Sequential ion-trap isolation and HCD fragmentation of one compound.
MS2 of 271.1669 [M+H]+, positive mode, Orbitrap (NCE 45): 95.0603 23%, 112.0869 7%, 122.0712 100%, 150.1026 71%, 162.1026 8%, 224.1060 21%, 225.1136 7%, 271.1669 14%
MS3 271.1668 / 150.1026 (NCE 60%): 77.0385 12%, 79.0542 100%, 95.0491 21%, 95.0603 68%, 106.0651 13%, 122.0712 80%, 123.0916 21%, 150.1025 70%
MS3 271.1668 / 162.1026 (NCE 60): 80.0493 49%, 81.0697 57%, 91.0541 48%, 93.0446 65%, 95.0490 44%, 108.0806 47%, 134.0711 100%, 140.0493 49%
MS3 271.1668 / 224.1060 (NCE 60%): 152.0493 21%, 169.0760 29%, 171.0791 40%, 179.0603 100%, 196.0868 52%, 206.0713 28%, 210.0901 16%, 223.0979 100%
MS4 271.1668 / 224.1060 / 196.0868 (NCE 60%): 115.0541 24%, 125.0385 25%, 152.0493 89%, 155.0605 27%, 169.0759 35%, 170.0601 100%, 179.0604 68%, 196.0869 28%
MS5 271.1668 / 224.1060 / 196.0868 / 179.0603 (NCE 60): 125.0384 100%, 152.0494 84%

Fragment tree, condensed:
C14H19N6+, minus C6H7N3 gives C8H12N3+
C14H19N6+, minus C5H7N3 gives C9H12N3+
C14H19N6+, minus CH7N2 gives C13H12N4+, minus CH2N gives C12H10N3+, minus H3N gives C12H7N2+
Q: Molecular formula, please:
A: C14H18N6
Q: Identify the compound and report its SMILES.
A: Cn1nc(N)c2c1CN(c1ncnc3c1CCCC3)C2
